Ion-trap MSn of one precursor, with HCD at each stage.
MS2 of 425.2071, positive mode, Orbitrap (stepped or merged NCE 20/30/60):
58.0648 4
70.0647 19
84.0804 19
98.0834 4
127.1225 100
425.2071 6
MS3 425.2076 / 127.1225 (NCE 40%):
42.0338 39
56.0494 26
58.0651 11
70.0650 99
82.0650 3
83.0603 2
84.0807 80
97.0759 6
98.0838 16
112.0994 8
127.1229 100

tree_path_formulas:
C24H29N2O5+, minus C17H14O5 gives C7H15N2+
Question: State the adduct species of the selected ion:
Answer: [M+H]+
Question: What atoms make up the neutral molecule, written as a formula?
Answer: C24H28N2O5
Question: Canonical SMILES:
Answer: COc1ccc(-c2coc3cc(OCCN4CCN(C)CC4)ccc3c2=O)cc1OC
